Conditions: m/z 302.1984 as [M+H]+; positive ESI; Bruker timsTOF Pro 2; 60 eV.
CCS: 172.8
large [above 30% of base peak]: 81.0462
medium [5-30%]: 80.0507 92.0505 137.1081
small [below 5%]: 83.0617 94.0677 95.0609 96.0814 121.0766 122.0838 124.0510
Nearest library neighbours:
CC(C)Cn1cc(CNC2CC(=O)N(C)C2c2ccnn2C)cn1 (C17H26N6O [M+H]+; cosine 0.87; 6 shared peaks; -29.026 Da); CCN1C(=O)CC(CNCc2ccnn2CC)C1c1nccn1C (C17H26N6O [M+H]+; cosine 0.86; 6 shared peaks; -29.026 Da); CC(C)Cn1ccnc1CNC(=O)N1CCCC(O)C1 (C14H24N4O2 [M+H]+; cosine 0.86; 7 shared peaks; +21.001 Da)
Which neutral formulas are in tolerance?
C16H23N5O (+2.9 ppm), C16H31NS2 (+4.4 ppm), C10H25F2N5O3 (-4.7 ppm), C11H23F4N5 (+7.2 ppm), C13H27N5OS (-8.3 ppm); 10 CHNOPSFCl formulas within 10 ppm
Formula:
C16H23N5O
Equivalents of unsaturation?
8
Elucidated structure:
N(C)(Cc1ccncc1)C(=O)NCc1nccn1CC(C)C
